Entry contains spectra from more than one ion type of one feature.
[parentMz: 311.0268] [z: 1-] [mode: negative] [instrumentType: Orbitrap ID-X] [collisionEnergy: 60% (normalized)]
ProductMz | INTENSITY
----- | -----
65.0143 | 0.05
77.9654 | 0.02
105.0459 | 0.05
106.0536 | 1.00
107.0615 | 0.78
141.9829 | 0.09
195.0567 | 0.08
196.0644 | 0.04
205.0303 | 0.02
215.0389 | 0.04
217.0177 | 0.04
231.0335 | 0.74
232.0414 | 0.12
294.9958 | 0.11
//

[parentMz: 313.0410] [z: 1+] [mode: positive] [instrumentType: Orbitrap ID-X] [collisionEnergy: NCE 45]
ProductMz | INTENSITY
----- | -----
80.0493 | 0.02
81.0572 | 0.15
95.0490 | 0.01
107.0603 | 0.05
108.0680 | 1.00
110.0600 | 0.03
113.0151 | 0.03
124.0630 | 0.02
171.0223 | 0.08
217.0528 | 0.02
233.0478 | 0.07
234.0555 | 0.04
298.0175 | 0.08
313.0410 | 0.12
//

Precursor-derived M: 312.0341 from 311.0268 as [M-H]-; 312.0337 from 313.0410 as [M+H]+.
Question: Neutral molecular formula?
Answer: C13H13ClN2O3S
Question: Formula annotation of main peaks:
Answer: from the [M-H]- precursor, 294.9958 C12H8ClN2O3S-; 107.0615 C6H7N2-; 106.0536 C6H6N2-; 105.0459 C6H5N2-
Question: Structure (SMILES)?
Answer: COc1ccc(Cl)cc1S(=O)(=O)Nc1ccnc(C)c1
